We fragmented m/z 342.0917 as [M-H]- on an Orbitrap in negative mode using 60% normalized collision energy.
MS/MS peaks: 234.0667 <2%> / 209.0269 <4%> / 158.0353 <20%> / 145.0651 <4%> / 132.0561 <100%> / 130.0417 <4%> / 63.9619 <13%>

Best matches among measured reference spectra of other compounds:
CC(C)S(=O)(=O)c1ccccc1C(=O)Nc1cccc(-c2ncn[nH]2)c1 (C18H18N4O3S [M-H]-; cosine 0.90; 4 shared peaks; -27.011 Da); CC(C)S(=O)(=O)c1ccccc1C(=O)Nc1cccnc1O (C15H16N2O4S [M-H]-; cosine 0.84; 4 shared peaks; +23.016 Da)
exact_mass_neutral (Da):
343.0991
Top-ranked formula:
C17H17N3O3S
Fragmentation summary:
158.0353 C8H4N3O-, 132.0561 C7H6N3-, 63.9619 O2S-
2D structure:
CCCS(=O)(=O)c1ccccc1C(=O)Nc1nc2ccccc2[nH]1
